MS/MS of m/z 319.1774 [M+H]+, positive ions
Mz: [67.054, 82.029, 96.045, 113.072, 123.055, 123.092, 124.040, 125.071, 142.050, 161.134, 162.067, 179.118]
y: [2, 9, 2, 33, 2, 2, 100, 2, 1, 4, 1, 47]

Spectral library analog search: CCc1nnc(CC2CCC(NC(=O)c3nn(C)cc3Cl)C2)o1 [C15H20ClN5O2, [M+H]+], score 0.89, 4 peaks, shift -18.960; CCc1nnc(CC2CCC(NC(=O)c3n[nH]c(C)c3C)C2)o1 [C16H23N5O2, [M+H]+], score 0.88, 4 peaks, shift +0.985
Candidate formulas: C16H22N4O3 (+2.9 ppm), C10H24F2N4O5 (-4.3 ppm), C11H23ClN8O (+5.6 ppm); 24 CHNOPSFCl formulas within 10 ppm
Molecular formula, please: C16H22N4O3
Structure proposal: CCc1nnc(CC2CCC(NC(=O)c3nc(C)oc3C)C2)o1
Instrument: Bruker timsTOF Pro 2
Which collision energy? 40 eV
Collision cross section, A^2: 177.0
